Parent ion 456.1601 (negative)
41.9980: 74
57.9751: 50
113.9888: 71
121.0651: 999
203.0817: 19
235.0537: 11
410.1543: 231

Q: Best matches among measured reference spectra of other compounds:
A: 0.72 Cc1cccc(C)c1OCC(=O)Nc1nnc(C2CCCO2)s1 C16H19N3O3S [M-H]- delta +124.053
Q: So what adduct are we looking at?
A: [M+HCOO]-
Q: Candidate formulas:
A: C22H25N3O3S (+0.6 ppm), C15H25N9OS2 (-1.1 ppm), C14H29N5O5S2 (+2.2 ppm); 67 CHNOPSFCl formulas within 5 ppm
Q: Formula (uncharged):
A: C22H25N3O3S
Q: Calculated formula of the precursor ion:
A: C23H26N3O5S-
Q: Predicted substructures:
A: amide, thioether, benzene ring
Q: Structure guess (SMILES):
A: Cc1cc(C)c(NC(=O)CSc2nnc(COc3c(C)cccc3C)o2)c(C)c1
Q: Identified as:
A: 2-({5-[(2,6-dimethylphenoxy)methyl]-1,3,4-oxadiazol-2-yl}sulfanyl)-N-(2,4,6-trimethylphenyl)acetamide
Q: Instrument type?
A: Orbitrap ID-X
Q: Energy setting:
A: merged NCE 15/20/60
